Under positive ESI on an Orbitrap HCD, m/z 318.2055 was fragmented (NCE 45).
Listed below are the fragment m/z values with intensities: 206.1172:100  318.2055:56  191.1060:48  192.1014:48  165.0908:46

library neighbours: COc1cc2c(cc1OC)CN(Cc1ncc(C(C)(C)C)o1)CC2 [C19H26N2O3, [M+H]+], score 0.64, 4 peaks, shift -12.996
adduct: [M+H]+
formula: C19H27NO3
fragments: 206.1172 C12H16NO2+, 192.1014 C11H14NO2+, 191.1060 C12H15O2+, 165.0908 C10H13O2+
groups: ketone, methoxy, tertiary amine, benzene ring
smiles: COc1cc2c(cc1OC)C1C(CC(C)C)C(=O)CCN1CC2
